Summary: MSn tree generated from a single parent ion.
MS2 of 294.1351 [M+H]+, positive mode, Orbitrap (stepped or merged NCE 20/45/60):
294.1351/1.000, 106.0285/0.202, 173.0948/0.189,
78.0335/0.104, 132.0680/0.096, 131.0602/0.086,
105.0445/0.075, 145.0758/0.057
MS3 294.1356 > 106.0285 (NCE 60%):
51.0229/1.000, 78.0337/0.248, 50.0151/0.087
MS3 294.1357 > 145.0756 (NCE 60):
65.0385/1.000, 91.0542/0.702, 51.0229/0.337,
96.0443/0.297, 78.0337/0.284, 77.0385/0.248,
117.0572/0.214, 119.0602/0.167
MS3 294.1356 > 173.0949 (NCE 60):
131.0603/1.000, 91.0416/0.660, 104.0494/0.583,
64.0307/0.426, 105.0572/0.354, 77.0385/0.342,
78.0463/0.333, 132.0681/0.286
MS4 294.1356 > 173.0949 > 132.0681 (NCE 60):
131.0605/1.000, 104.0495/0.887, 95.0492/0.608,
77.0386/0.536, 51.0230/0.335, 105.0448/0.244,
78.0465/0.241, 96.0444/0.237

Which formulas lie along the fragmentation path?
C16H16N5O+ -(C10H12N4)-> C6H4NO+
C16H16N5O+ -(C6H5N2O)-> C10H11N3+ -(C2H3N)-> C8H8N2+
Q: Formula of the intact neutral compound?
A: C16H15N5O
Q: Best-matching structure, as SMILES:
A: Cc1nccn1-c1ccc(CNC(=O)c2cccnc2)cn1
